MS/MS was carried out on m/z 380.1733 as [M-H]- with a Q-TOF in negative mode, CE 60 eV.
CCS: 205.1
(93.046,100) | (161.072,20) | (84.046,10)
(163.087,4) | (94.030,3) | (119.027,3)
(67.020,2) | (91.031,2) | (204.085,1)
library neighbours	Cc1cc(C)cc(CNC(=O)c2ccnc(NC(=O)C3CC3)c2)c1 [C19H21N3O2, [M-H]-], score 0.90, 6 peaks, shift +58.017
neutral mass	381.1801
formula	C20H23N5O3
precursor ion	C20H22N5O3-
groups	amide, urea, benzene ring, pyridine
smiles	C(=O)(NCc1ccc(NC(=O)N(C)C)cc1)c1ccnc(NC(=O)C2CC2)c1
name	2-cyclopropaneamido-N-({4-[(dimethylcarbamoyl)amino]phenyl}methyl)pyridine-4-carboxamide
